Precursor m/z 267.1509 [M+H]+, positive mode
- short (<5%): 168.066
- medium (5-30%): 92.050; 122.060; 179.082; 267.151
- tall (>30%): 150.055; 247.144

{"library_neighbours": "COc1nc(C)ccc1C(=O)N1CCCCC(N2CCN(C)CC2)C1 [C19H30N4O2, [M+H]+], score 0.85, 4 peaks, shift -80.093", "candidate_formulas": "C16H23ClO (-0.4 ppm), C14H19FN2O2 (+2.1 ppm), C14H22N2OS (-6.2 ppm), C17H18N2O (+6.4 ppm); 12 CHNOPSFCl formulas within 10 ppm", "formula": "C14H19FN2O2", "precursor_ion": "C14H20FN2O2+", "fragments": "247.144 C14H19N2O2+, 179.082 C9H11N2O2+, 150.055 C8H8NO2+, 122.060 C7H8NO+, 92.050 C6H6N+", "neutral_losses": "FH (hydrogen fluoride) to 247.144", "rdbe": "6", "smiles": "COc1cc(C)cnc1C(=O)N1CCCC(C)(F)C1", "instrument": "Bruker timsTOF Pro 2", "collision_energy": "20 eV"}
